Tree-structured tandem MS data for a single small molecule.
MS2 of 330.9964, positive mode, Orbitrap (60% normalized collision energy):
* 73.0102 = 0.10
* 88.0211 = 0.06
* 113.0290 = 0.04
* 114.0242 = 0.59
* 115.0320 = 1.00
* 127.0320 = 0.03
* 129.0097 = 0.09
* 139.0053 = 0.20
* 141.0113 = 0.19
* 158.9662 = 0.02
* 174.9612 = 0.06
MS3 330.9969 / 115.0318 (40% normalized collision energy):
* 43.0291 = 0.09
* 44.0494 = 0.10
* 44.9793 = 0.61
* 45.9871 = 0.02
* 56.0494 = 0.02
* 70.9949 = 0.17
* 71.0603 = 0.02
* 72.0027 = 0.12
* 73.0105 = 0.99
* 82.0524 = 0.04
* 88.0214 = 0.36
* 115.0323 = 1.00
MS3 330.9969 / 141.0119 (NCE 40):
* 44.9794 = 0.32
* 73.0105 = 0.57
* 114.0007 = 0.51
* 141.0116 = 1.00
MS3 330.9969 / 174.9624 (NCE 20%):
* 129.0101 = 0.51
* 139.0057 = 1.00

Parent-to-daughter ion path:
C12H12ClN2O3S2+, minus C8H5ClO3S gives C4H7N2S+
C12H12ClN2O3S2+, minus C7H7ClO2S gives C5H5N2OS+
C12H12ClN2O3S2+, minus C8H9ClO gives C4H3N2O2S2+
ADDUCT	[M+H]+
FORMULA	C12H11ClN2O3S2
SMILES	Cc1csc(NC(=O)CS(=O)(=O)c2ccc(Cl)cc2)n1
